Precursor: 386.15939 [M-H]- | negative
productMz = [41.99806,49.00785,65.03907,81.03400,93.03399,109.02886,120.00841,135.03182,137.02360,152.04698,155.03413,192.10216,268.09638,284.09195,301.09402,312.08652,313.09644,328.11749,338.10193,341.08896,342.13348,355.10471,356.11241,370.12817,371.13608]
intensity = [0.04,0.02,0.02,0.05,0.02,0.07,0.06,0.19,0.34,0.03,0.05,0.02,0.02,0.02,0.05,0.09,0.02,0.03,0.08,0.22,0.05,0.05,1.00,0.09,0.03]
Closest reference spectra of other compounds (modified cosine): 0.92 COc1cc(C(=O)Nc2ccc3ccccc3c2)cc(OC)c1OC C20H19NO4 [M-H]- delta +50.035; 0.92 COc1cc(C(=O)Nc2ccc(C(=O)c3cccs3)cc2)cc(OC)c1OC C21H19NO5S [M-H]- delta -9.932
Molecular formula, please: C21H25NO6
Label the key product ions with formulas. 370.12817 C20H20NO6-; 356.11241 C19H18NO6-; 338.10193 C19H16NO5-; 312.08652 C17H14NO5-; 135.03182 C7H5NO2-
Informative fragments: 41.99806 = cyanate
Identify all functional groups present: ester, amide, methoxy, benzene ring
Top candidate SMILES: N(C(=O)c1cc(OC)c(OC)c(OC)c1)c1ccc(C(=O)OCC(C)C)cc1
Instrument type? Orbitrap ID-X
Which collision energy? NCE 45%
